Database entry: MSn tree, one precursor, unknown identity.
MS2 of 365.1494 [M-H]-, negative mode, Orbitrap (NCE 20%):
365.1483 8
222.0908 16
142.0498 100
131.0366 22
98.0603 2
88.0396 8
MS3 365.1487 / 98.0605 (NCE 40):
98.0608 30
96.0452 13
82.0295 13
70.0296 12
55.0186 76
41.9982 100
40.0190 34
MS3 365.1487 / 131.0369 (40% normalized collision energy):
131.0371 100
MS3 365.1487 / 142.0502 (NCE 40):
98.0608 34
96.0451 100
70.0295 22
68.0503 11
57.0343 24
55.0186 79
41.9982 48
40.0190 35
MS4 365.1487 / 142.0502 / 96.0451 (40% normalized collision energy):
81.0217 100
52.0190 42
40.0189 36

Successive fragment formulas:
C21H21N2O4-, minus C16H13NO3 gives C5H8NO-
C21H21N2O4-, minus C13H16NO3 gives C8H5NO-
C21H21N2O4-, minus C15H13NO gives C6H8NO3-, minus CH2O2 gives C5H6NO-
{"formula": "C21H22N2O4", "class": "Carboxylic acids and derivatives / Amino acids, peptides, and analogues", "smiles": "CC(NC(=O)CCn1ccc2ccc(OCc3ccccc3)cc21)C(=O)O"}
